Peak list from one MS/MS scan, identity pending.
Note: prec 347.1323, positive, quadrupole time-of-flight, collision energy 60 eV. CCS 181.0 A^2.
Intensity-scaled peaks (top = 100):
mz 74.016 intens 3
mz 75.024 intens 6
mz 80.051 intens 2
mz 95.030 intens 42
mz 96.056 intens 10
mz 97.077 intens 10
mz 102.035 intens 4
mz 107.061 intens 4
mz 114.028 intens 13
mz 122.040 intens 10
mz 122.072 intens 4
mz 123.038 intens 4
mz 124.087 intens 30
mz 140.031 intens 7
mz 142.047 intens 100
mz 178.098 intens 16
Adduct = [M+H]+
Neutral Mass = 346.1241
Fragments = 142.047 C7H6F2N+; 124.087 C6H10N3+; 95.030 C6H4F+
Formula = C17H16F2N4O2
Smiles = O=C1CC(C(=O)N2CCCc3n[nH]cc32)CN1c1ccc(F)cc1F
Name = 1-(2,4-difluorophenyl)-4-{2H,4H,5H,6H,7H-pyrazolo[4,3-b]pyridine-4-carbonyl}pyrrolidin-2-one
